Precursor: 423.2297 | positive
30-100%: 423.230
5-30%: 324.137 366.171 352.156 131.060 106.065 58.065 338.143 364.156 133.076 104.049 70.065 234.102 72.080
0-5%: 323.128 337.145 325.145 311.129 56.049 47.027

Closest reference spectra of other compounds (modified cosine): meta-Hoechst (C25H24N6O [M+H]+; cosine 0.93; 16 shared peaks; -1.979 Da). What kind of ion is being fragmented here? [M+H]+. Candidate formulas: C14H33ClF2N6O4 (+1.0 ppm), C26H26N6 (+1.3 ppm), C18H36ClN4O3P (+2.5 ppm); 49 CHNOPSFCl formulas within 5 ppm. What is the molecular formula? C26H26N6. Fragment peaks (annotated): 366.171 C23H20N5+, 352.156 C22H18N5+, 324.137 C21H16N4+. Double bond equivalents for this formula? 17. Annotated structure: Cc1ccc(-c2nc3ccc(-c4nc5ccc(N6CCN(C)CC6)cc5[nH]4)cc3[nH]2)cc1. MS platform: Orbitrap ID-X. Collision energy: stepped or merged NCE 20/60/75.
